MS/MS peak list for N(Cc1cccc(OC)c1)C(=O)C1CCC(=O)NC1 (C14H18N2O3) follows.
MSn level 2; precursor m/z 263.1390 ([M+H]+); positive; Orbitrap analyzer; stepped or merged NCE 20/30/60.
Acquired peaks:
{"mz": [55.0176, 65.0382, 78.0460, 91.0538, 95.0487, 98.0598, 106.0409, 121.0647, 234.1135, 263.1404], "intensity": [3, 3, 3, 34, 7, 2, 3, 100, 5, 14], "ion": ["C3H3O+", "C5H5+", "", "", "", "C5H8NO+", "", "C8H9O+", "C13H16NO3+", "C14H19N2O3+"]}
